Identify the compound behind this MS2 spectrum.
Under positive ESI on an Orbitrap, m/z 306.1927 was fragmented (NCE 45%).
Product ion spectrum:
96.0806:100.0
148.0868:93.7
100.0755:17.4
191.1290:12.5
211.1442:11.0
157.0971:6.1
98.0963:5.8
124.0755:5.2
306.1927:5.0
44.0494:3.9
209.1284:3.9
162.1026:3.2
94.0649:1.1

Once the [M+H]+ adduct is accounted for, M = 306.1927 - 1.0073 = 305.1854 Da.
The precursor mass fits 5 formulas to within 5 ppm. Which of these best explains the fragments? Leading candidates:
C15H23N5O2 +0.8 ppm, 100%
C12H24FN5O3 -2.9 ppm, 57%
C10H24ClN9 +3.6 ppm, 48%
C13H28N3O3P -4.6 ppm, 57%
The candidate C15H23N5O2 wins on explained fragment intensity; error +0.8 ppm, RDBE 7.
Peak-by-peak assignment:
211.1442 C11H19N2O2+, loss of C4H5N3
191.1290 C10H15N4+, loss of C5H9NO2
148.0868 C8H10N3+, loss of C7H14N2O2
100.0755 C5H10NO+, loss of C10H14N4O; methylene-morpholinium
96.0806 C6H10N+, loss of C9H14N4O2
Rough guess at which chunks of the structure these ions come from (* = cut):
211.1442 *C1CCN(CC(=O)N2CCOCC2)CC1
191.1290 *CN1CCC(Nc2ccncn2)CC1
96.0806 *CN1CCC(*)CC1
Top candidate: 1-(morpholin-4-yl)-2-{4-[(pyrimidin-4-yl)amino]piperidin-1-yl}ethan-1-one, C15H23N5O2, SMILES O=C(CN1CCC(Nc2ccncn2)CC1)N1CCOCC1
